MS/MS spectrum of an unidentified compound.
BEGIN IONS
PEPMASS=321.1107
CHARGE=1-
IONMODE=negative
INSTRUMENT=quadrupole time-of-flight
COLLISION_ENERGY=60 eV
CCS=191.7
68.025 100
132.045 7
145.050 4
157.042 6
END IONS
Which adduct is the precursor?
[M-H]-
What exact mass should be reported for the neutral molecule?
322.1178
Write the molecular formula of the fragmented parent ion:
C16H13N6O2-
Q: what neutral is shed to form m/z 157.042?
C7H8N4O
Which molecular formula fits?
C16H14N6O2
Substructure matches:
amide; benzene ring; pyridine
Best-matching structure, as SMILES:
Cc1ccc(C(N)=O)cc1NC(=O)c1ccnc(-n2cncn2)c1
